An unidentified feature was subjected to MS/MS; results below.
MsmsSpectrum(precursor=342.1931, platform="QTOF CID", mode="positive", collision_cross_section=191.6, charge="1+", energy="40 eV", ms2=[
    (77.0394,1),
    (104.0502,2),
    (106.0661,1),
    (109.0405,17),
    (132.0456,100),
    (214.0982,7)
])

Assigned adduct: [M+H]+. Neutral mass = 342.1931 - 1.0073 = 341.1858 Da.
formula_candidates=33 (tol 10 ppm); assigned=C18H23N5O2; error=+1.9 ppm; rdbe=10
So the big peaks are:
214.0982 C12H12N3O+, loss of C6H12N2O
132.0456 C8H6NO+, loss of C10H18N4O
109.0405 C5H5N2O+, loss of C13H19N3O
Each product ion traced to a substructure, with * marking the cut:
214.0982 *Cc1cccc(NC(=O)c2cnn(C)c2)c1
132.0456 *Cc1cccc(NC(*)=O)c1
109.0405 *C(=O)c1cnn(C)c1
The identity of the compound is O=C(Nc1cccc(CN2CCN(C(C)=O)CC2)c1)c1cnn(C)c1, formula C18H23N5O2.
